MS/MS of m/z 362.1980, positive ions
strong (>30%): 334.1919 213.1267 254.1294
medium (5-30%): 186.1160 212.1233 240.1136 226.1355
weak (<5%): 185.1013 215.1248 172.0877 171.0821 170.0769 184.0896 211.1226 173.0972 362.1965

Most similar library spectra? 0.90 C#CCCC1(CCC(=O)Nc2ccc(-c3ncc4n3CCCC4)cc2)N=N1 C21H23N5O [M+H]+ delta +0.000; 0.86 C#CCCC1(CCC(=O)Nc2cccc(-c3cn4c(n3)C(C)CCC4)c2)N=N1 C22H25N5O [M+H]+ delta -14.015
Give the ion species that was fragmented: [M+H]+
Neutral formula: C21H23N5O
Note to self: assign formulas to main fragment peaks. 334.1919 C21H24N3O+, 254.1294 C15H16N3O+, 240.1136 C14H14N3O+, 226.1355 C14H16N3+, 186.1160 C12H14N2+, 172.0877 C10H10N3+
IHD? 13
Can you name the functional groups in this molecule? amide; benzene ring; imidazole; alkyne
Can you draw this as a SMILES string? C#CCCC1(CCC(=O)Nc2ccc(-c3cn4c(n3)CCCC4)cc2)N=N1
Which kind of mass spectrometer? Bruker timsTOF Pro 2
Collision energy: 20/40/60 eV combined
Collision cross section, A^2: 203.2
